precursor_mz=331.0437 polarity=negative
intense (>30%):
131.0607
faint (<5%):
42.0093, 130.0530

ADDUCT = [M-H]-
FORMULA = C13H12N6OS2
SMILES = Cc1ccc(-n2nnnc2SCC(=O)Nc2nccs2)cc1
NAME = 2-{[1-(4-methylphenyl)-1H-tetraazol-5-yl]sulfanyl}-N-(1,3-thiazol-2-yl)acetamide
INSTRUMENT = Orbitrap ID-X
COLLISION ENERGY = NCE 60%
